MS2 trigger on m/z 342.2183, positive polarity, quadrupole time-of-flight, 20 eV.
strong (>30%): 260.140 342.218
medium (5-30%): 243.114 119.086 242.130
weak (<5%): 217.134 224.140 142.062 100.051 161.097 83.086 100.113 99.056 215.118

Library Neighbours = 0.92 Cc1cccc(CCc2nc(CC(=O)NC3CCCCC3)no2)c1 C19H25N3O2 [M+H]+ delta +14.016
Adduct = [M+H]+
Formula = C20H27N3O2
Precursor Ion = C20H28N3O2+
Rdbe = 9
Groups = amide; benzene ring
Smiles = Cc1ccccc1C(C)Cc1nc(CC(=O)NC2CCCCC2)no1
